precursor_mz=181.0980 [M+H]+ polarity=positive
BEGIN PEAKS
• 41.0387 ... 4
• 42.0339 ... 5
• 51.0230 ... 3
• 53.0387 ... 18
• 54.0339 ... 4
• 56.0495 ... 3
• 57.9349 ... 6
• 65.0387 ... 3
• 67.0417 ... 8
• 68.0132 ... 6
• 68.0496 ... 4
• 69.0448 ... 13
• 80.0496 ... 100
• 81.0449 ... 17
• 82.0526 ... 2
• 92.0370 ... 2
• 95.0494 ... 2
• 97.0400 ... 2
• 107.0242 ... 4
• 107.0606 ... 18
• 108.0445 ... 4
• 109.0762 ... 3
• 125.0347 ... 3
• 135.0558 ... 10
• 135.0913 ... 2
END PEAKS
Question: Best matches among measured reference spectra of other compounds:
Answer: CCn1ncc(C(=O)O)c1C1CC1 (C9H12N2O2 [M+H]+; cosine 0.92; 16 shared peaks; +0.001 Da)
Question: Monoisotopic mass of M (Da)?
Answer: 180.0899
Question: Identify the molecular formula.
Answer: C9H12N2O2
Question: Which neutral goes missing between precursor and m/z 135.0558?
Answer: C2H6O
Question: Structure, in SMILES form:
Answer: C1CC1c1nn(CC)cc1C(=O)O
Question: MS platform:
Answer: Orbitrap ID-X
Question: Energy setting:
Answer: NCE 60%
